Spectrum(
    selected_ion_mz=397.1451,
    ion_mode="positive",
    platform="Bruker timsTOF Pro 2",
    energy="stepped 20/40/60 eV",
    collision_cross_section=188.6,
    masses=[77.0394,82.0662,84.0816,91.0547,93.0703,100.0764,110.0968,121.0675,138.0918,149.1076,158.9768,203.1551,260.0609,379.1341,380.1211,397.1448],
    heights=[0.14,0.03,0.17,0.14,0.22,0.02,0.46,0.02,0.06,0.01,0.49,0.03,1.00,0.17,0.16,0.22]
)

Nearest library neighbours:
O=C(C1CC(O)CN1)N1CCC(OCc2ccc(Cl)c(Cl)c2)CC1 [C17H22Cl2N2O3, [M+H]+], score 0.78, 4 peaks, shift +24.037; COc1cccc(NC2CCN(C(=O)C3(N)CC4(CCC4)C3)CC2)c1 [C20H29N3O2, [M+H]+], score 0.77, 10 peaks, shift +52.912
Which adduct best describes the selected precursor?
[M+H]+
Molecular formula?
C20H26Cl2N2O2
Formula, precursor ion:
C20H27Cl2N2O2+
List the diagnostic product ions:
91.0547 = benzyl/tropylium, 84.0816 = tetrahydropyridinium (piperidine type), 77.0394 = phenyl
Substructure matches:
amide; primary amine; benzene ring; piperidine; aryl chloride
Structure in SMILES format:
NC1(C(=O)N2CCC(OCc3ccc(Cl)c(Cl)c3)CC2)CC2(CCC2)C1
